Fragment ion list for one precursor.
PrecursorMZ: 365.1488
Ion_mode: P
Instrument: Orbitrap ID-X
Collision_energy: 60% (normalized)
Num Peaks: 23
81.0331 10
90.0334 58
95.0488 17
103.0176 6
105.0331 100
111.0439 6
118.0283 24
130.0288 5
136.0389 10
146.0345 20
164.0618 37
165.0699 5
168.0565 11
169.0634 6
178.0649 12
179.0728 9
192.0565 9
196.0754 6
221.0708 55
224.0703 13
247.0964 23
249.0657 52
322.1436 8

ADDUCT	[M+H]+
FORMULA	C21H20N2O4
SMILES	CC(C)(C)C(=O)COC(=O)c1cccc(-c2nnc(-c3ccccc3)o2)c1
